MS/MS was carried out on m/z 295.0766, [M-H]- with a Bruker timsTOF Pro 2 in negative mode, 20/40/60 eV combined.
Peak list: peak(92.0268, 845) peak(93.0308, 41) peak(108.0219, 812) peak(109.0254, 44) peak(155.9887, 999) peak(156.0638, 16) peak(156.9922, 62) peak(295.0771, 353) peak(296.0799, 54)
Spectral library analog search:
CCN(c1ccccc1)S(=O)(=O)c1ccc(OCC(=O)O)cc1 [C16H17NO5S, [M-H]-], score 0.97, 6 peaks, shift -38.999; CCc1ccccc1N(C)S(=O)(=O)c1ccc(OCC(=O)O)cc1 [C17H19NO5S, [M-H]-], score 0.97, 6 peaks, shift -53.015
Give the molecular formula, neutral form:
C13H16N2O4S
Q: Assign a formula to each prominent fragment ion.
155.9887 C6H4O3S-; 92.0268 C6H4O-
What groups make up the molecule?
sulfone, phenol, benzene ring
Deduced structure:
CC(C)c1noc(C(C)S(=O)(=O)c2ccc(O)cc2)n1
